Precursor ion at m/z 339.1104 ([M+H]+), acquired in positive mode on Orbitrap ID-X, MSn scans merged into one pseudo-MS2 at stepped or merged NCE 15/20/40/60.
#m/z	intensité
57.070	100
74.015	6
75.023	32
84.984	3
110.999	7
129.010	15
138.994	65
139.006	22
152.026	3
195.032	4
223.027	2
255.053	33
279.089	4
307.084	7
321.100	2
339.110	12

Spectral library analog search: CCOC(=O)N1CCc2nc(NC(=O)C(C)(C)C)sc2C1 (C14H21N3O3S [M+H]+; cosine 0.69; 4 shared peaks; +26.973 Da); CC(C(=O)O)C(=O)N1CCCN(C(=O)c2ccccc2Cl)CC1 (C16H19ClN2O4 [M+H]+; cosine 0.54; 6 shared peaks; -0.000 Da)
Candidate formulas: C16H19ClN2O4 (-0.6 ppm), C15H11FN8O (-2.5 ppm), C10H14N10O2S (+2.8 ppm), C9H16ClFN8O3 (+3.9 ppm); 39 CHNOPSFCl formulas within 5 ppm
Formula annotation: C16H19ClN2O4
Assign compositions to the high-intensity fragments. 255.053 C11H12ClN2O3+; 138.994 C7H4ClO+; 57.070 C4H9+
Unsaturation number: 8
SMILES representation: COC(=O)C1=NN(C(=O)c2cccc(Cl)c2)C(O)(C(C)(C)C)C1
